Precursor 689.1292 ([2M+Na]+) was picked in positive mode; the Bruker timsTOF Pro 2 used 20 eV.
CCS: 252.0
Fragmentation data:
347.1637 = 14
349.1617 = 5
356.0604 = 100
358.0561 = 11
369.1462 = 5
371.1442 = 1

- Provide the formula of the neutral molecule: C13H19NO5S2
- Which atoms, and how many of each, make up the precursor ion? C26H38N2NaO10S4+
